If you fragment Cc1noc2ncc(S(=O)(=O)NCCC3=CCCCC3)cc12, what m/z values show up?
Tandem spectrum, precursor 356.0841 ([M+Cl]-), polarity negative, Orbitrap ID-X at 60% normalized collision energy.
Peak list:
Moderate, 5-30% | 146.035 / 64.019 / 44.998 / 119.024 [C6H3N2O-] / 134.012 / 63.962 [O2S-] / 133.040 [C7H5N2O-] / 182.986 [C6H3N2O3S-] / 136.027
Intense, above 30% of base peak | 181.978 / 209.997 [C7H4N3O3S-] / 118.017
